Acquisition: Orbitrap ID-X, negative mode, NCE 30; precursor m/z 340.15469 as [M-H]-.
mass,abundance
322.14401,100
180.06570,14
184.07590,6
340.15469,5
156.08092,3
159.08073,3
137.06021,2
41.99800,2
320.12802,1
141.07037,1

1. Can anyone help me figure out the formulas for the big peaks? 322.14401 C20H20NO3-; 184.07590 C12H10NO-; 180.06570 C9H10NO3-
2. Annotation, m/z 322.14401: C20H20NO3-
3. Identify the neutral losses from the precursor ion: H2O (water) to 322.14401
4. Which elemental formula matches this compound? C20H23NO4
5. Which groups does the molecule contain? amide; alcohol; methoxy; benzene ring
6. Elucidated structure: COc1cc(OC)cc(C(=O)NCC2(O)CCc3ccccc3C2)c1
